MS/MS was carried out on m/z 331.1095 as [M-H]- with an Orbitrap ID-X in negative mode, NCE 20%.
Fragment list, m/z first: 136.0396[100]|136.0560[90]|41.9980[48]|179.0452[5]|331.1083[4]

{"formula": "C17H17FN2O4", "smiles": "COC(CNC(=O)Nc1ccc2c(c1)OCO2)c1cccc(F)c1"}
